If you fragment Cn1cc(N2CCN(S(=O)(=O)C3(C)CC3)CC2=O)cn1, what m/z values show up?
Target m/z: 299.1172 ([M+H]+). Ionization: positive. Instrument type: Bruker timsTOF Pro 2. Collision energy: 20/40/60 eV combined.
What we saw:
mass_to_charge:299.1176 relInt:100 / mass_to_charge:110.0716 relInt:28 / mass_to_charge:152.1062 relInt:9 / mass_to_charge:179.0927 relInt:8 / mass_to_charge:180.1002 relInt:5 / mass_to_charge:96.0560 relInt:5 / mass_to_charge:83.0608 relInt:4 / mass_to_charge:124.0875 relInt:4 / mass_to_charge:108.0557 relInt:4 / mass_to_charge:124.0513 relInt:4 / mass_to_charge:125.0943 relInt:4 / mass_to_charge:151.0975 relInt:4 / mass_to_charge:137.0826 relInt:3 / mass_to_charge:95.0607 relInt:3 / mass_to_charge:152.0822 relInt:3 / mass_to_charge:271.1225 relInt:2
Collision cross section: 171.2
